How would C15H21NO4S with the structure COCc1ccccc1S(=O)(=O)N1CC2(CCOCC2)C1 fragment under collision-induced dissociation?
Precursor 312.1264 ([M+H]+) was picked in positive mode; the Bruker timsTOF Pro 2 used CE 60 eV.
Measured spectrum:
high, above 30% of base peak: [91.0546 [C7H7+]]
mid, 5-30%: [65.0390 [C5H5+] 77.0390 [C6H5+] 79.0548 [C6H7+] 97.0108 [C5H5S+] 109.0110 [C6H5S+] 117.0577 125.0058 [C6H5OS+] 134.0062 [C7H4NS+]]
low, below 5%: [81.0704 [C6H9+] 90.0344 94.0651 [C6H8N+]]
